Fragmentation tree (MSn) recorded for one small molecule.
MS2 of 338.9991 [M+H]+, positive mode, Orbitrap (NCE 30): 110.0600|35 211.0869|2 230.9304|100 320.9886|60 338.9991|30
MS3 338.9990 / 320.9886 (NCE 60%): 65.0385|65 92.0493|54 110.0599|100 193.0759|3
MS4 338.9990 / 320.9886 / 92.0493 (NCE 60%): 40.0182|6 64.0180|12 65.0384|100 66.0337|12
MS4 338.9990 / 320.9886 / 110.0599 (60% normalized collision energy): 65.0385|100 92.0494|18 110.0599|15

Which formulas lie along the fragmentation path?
C13H12IN2O+, minus H2O gives C13H10IN2+, minus C7H4IN gives C6H6N+
Best-fit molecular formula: C13H11IN2O
Which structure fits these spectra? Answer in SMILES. Cc1cccnc1NC(=O)c1ccccc1I
